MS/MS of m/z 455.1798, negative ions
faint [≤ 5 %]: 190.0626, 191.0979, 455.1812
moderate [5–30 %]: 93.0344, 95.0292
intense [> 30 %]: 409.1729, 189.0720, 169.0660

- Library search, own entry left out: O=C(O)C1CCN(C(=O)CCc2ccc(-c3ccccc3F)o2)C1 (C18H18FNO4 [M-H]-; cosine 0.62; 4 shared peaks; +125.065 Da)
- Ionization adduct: [M+HCOO]-
- Formula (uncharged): C24H24F2N2O2
- 2D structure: O=C(CCc1ccc(-c2ccccc2F)o1)NCC1CCN(c2ccc(F)cc2)C1
- Which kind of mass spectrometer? Bruker timsTOF Pro 2
- Which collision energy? stepped 20/40/60 eV
- CCS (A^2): 204.6
